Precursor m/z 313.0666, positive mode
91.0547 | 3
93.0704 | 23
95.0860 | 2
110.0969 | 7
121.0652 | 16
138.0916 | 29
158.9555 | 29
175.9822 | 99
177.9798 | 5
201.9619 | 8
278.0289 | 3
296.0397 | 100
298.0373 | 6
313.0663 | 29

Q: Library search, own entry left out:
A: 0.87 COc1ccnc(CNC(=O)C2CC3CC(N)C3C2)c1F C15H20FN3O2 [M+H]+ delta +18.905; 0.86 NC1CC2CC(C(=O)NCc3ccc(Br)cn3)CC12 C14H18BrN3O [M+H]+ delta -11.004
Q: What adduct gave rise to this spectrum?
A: [M+H]+
Q: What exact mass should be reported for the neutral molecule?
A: 312.0586
Q: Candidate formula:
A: C12H17BrN4O
Q: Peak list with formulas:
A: 296.0397 C12H15BrN3O+, 175.9822 C4H7BrN3+, 158.9555 C4H4BrN2+
Q: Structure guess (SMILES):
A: C(=O)(NCc1[nH]ncc1Br)C1CC2CC(N)C2C1
Q: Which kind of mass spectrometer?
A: Bruker timsTOF Pro 2
Q: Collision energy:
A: 20 eV
Q: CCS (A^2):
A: 167.7
